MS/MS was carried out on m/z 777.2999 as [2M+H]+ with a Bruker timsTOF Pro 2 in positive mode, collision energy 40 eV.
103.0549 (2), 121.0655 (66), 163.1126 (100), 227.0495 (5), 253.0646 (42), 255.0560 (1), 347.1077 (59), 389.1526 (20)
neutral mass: 388.1457
formula: C20H24N2O4S
fragments: 163.1126 C11H15O+, 121.0655 C8H9O+
name: 1-oxo-N-{1-[4-(propan-2-yloxy)phenyl]ethyl}-1,2,3,4-tetrahydroisoquinoline-7-sulfonamide
smiles: O=S(=O)(NC(C)c1ccc(OC(C)C)cc1)c1ccc2c(c1)C(=O)NCC2
